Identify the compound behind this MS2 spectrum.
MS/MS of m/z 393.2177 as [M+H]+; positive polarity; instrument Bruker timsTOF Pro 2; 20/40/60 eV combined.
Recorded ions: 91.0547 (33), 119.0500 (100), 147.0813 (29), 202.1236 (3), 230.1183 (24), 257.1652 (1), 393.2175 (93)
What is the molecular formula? C24H28N2O3
What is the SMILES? Cc1ccc(C(=O)N2CCCC(C(=O)NCCc3ccc4c(c3)CCO4)C2)cc1
